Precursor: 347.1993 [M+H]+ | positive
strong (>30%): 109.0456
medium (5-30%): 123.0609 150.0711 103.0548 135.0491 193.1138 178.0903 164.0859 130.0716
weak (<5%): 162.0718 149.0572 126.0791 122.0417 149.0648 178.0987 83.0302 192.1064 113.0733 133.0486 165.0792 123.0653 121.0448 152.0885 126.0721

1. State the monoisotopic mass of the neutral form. 346.1917
2. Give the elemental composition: C17H23FN6O
3. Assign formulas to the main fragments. 193.1138 C11H14FN2+, 178.0903 C10H11FN2+, 164.0859 C10H11FN+, 150.0711 C9H9FN+, 135.0491 C8H6FN+, 123.0609 C8H8F+, 109.0456 C7H6F+, 103.0548 C8H7+
4. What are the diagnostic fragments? 109.0456 = fluorobenzyl
5. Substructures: lactam, tertiary amine, benzene ring, piperazine, aryl fluoride
6. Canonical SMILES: CC(C)(C)n1nnnc1CN1CCN(Cc2cccc(F)c2)C(=O)C1
7. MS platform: Bruker timsTOF Pro 2
8. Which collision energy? 60 eV
9. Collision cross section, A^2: 191.8
